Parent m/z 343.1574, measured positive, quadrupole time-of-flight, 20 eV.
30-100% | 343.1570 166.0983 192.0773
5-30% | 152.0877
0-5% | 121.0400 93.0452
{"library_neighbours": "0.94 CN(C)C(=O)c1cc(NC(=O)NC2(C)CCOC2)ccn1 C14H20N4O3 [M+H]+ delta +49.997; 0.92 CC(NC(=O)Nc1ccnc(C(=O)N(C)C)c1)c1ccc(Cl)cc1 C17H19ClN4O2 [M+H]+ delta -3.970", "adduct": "[M+H]+", "formula": "C18H19FN4O2", "fragments": "192.0773 C9H10N3O2+; 152.0877 C9H11FN+; 121.0400 C6H5N2O+", "rdbe": "11", "smiles": "CN(C)C(=O)c1cc(NC(=O)NC2(c3ccccc3F)CC2)ccn1"}
